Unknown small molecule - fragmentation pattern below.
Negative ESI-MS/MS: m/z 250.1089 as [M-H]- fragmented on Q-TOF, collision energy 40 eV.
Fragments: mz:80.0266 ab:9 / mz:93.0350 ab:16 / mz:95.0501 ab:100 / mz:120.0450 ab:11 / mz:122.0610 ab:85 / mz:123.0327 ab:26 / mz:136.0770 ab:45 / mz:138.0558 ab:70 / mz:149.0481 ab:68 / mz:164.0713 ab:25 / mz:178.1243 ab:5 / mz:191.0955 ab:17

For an [M-H]- ion, the uncharged species has mass 250.1089 + 1.0073 = 251.1162 Da.
9 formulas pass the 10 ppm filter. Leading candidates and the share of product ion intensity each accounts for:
C13H17NO4 +1.7 ppm, 100%
C7H18N5O3P +5.8 ppm, 100%
C11H14FN5O -8.2 ppm, 99%
Parsimony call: C13H17NO4 (+1.7 ppm, RDBE 6) beats C7H18N5O3P, which covers the fragments equally but needs more heteroatom kinds.
Assigned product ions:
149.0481 C8H7NO2-, loss of C5H9O2
138.0558 C7H8NO2-, loss of C6H8O2
136.0770 C8H10NO-, loss of C5H6O3
122.0610 C7H8NO-, loss of C6H8O3
95.0501 C6H7O-, loss of C7H9NO3
Fragments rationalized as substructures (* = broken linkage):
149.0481 *C(*)NC(=O)c1ccoc1CC
138.0558 *NC(=O)c1ccoc1CC
95.0501 *c1ccoc1CC
Pretty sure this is CCc1occc1C(=O)NC1CC(CC(=O)O)C1 - formula checks out as C13H17NO4.
